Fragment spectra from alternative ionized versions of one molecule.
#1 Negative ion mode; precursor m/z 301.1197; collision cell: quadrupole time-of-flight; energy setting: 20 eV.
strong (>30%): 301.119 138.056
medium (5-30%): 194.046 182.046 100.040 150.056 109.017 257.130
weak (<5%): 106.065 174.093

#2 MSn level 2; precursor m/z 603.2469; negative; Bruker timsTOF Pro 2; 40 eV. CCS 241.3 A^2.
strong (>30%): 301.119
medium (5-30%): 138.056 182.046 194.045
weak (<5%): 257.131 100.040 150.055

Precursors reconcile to 302.1270 from 301.1197 as [M-H]-; 302.1271 from 603.2469 as [2M-H]-.
{"formula": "C16H18N2O4", "fragments": "from the [2M-H]- precursor, 301.119 C16H17N2O4-; 257.131 C15H17N2O2-; 194.045 C9H8NO4-; 182.046 C8H8NO4-; 138.056 C7H8NO2-", "smiles": "O=C(NC1(C(=O)O)CC1)C1CC(=O)N(c2ccc(C)cc2)C1", "name": "1-[1-(4-methylphenyl)-5-oxopyrrolidine-3-amido]cyclopropane-1-carboxylic acid"}
